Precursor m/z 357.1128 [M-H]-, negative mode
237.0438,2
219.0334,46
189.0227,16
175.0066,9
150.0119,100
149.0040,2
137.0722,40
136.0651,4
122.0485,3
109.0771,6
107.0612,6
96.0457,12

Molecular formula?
C18H19ClN4O2
What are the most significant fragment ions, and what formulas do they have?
219.0334 C11H8ClN2O-; 150.0119 C8H5ClN-; 137.0722 C7H9N2O-
IHD?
11
Resolved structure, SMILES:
Cc1n[nH]c(C)c1C1COCCN1C(=O)c1[nH]c2ccccc2c1Cl
Any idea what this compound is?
3-chloro-2-[3-(3,5-dimethyl-1H-pyrazol-4-yl)morpholine-4-carbonyl]-1H-indole
Which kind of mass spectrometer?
Bruker timsTOF Pro 2
Which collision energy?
40 eV
Collision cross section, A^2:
182.8
